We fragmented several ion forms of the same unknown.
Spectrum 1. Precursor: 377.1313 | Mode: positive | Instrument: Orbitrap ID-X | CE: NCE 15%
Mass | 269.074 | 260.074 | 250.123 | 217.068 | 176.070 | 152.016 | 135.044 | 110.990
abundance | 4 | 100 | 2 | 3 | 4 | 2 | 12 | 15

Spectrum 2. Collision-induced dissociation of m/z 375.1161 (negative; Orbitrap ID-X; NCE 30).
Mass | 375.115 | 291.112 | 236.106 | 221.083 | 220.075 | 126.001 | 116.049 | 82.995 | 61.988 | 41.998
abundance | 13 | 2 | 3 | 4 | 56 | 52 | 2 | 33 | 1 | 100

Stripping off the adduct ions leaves 376.1240 from 377.1313 as [M+H]+; 376.1234 from 375.1161 as [M-H]-.
Formula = C22H20N2O2S
Fragments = from the [M+H]+ precursor, 269.074 C15H13N2OS+; 260.074 C14H14NO2S+; 176.070 C10H10NO2+; 110.990 C5H3OS+
Smiles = COc1ccc(C(CNC(=O)c2cccs2)c2c[nH]c3ccccc23)cc1
